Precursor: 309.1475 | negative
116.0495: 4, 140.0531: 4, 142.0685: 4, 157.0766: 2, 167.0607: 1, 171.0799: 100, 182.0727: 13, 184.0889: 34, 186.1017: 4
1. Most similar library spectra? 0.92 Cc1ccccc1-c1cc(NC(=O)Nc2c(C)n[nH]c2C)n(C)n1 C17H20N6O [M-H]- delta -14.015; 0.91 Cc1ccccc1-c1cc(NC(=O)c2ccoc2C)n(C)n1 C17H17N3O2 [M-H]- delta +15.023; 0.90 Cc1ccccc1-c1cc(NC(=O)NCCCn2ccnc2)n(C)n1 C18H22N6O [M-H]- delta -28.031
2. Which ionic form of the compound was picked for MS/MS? [M-H]-
3. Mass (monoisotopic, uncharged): 310.1542
4. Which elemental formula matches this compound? C16H18N6O
5. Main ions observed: 142.0685 C10H8N-, 140.0531 C10H6N-
6. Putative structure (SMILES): Cc1ccccc1-c1cc(NC(=O)Nc2cnn(C)c2)n(C)n1
7. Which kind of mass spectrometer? Bruker timsTOF Pro 2
8. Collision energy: 60 eV
9. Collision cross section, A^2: 183.9
